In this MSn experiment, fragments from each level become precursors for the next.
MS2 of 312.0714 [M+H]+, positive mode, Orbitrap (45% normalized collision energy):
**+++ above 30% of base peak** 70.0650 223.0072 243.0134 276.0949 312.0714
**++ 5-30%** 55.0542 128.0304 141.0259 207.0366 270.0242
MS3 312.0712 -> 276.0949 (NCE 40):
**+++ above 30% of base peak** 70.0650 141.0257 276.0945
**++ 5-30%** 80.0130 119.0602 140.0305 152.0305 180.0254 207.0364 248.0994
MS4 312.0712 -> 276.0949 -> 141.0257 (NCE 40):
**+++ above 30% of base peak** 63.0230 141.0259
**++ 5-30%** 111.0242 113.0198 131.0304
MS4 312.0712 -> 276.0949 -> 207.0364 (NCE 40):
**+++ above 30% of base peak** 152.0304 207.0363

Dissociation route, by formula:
C14H13ClF2N3O+ -(ClH)-> C14H12F2N3O+ -(C4H7N)-> C10H5F2N2O+
formula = C14H12ClF2N3O
smiles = O=c1c(Cl)c(N2CCCC2)cnn1-c1ccc(F)cc1F
